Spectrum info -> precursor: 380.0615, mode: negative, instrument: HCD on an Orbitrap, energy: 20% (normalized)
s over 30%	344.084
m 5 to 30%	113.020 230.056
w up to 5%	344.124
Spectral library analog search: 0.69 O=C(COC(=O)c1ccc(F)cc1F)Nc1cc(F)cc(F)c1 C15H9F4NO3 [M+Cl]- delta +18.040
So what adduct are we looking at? [M+Cl]-
Molecular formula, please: C17H13F2N3O3
SMILES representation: CCOC(=O)c1cnn2ccc(NC(=O)c3c(F)cccc3F)cc12
